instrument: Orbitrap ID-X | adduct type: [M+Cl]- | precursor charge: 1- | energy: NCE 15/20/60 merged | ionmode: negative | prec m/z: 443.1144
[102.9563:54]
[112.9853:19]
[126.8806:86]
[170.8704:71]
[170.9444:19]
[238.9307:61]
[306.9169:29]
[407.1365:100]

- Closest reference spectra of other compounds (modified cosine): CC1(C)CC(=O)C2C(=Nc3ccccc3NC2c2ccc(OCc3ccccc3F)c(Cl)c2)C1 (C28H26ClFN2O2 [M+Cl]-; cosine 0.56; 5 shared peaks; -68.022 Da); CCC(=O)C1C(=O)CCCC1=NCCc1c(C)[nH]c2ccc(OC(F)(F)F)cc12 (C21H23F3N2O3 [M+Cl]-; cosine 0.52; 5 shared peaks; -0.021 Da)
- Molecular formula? C20H25ClN2O5
- Which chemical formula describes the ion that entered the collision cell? C20H25Cl2N2O5-
